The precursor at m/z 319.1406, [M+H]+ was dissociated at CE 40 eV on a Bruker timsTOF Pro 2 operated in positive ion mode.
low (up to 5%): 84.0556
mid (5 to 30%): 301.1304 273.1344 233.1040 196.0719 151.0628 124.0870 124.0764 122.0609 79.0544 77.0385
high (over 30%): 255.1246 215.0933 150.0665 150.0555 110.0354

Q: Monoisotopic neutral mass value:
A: 318.1328
Q: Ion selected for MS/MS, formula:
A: C15H19N4O4+
Q: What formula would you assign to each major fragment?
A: 255.1246 C14H15N4O+; 215.0933 C11H11N4O+; 150.0665 C7H8N3O+; 150.0555 C8H8NO2+; 110.0354 C4H4N3O+
Q: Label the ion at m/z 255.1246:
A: C14H15N4O+
Q: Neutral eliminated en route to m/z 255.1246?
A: CH4O3
Q: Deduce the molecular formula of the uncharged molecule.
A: C15H18N4O4
Q: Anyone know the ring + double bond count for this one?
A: 9
Q: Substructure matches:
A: carboxylic acid; amide; pyrazole
Q: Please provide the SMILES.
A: CC(C)(C(=O)O)n1ccc(NC(=O)c2noc3c2CCCC3)n1
Q: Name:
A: 2-methyl-2-[3-(4,5,6,7-tetrahydro-1,2-benzoxazole-3-amido)-1H-pyrazol-1-yl]propanoic acid
